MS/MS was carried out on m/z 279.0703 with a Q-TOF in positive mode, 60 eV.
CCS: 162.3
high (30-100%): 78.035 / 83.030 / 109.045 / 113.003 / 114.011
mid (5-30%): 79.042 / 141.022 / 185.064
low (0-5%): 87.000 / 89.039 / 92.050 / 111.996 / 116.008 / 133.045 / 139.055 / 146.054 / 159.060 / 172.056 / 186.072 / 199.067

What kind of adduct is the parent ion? [M+H]+. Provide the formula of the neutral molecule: C14H12ClFN2O. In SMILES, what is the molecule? CN(Cc1cccc(F)c1)C(=O)c1ccncc1Cl. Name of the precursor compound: 3-chloro-N-[(3-fluorophenyl)methyl]-N-methylpyridine-4-carboxamide.
